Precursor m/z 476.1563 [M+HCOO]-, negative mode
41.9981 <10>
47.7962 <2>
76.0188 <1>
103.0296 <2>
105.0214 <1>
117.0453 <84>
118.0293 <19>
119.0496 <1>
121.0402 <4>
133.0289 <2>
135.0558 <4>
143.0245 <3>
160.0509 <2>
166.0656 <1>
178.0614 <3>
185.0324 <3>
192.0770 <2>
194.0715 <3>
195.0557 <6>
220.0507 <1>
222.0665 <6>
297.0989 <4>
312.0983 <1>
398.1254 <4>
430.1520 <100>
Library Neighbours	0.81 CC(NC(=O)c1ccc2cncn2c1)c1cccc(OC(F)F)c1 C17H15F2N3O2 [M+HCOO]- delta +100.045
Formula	C23H21N5O4
Diagnostic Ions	41.9981 = cyanate
Rdbe	16
Smiles	COc1ccccc1C=NNC(=O)c1cccc(C(=O)NN=Cc2ccccc2OC)n1
Instrument	Orbitrap ID-X
Collision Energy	NCE 15/20/60 merged
